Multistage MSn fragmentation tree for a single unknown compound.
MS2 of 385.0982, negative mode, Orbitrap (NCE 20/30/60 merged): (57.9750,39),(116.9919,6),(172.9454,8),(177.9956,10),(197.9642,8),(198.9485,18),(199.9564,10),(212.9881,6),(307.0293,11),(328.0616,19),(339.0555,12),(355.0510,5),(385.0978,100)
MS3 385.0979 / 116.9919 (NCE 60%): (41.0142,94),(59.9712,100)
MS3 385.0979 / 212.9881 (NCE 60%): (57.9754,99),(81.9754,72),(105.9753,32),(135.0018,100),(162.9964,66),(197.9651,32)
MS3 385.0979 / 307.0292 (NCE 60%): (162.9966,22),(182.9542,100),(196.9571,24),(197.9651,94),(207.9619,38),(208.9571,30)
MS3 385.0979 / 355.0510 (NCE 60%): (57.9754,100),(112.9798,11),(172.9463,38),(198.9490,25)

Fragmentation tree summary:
C17H22ClN2O4S-, minus C9H16O3 gives C8H6ClN2OS-
C17H22ClN2O4S-, minus C2H6 gives C15H16ClN2O4S-
Q: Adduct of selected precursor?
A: [M-H]-
Q: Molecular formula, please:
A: C17H23ClN2O4S
Q: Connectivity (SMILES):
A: CCOC(=O)C1CCN(C(=S)Nc2cc(OC)c(Cl)cc2OC)CC1
Q: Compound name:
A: ethyl 1-[(4-chloro-2,5-dimethoxyphenyl)carbamothioyl]piperidine-4-carboxylate
